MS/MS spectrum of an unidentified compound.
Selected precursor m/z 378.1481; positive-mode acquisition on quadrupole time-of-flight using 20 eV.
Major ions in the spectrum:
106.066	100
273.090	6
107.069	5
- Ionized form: [M+H]+
- Neutral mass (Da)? 377.1400
- Assign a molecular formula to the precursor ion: C19H17FN7O+
- Assigned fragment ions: 273.090 C12H10FN6O+
- Interpret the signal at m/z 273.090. C12H10FN6O+
- Neutral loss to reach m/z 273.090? C7H7N
- Assigned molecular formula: C19H16FN7O
- Ring/double-bond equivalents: 15
- What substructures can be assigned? amide, benzene ring, pyridine, pyrazole, aryl fluoride
- 2D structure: O=C(Nc1ccn(CCc2ccncc2)n1)c1cnn(-c2ccc(F)cc2)n1
- Title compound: 2-(4-fluorophenyl)-N-{1-[2-(pyridin-4-yl)ethyl]-1H-pyrazol-3-yl}-2H-1,2,3-triazole-4-carboxamide
